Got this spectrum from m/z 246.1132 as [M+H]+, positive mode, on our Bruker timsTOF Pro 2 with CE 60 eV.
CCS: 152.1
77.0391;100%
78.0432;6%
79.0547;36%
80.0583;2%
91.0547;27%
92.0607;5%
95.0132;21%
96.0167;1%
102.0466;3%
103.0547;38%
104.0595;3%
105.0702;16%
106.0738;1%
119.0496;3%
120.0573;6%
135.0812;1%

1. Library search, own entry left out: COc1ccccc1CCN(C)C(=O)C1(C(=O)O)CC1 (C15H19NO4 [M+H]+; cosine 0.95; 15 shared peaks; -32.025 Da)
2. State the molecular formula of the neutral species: C14H15NO3
3. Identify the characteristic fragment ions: 91.0547 = benzyl/tropylium; 77.0391 = phenyl
4. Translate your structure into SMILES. COc1ccccc1CCNC(=O)c1ccco1
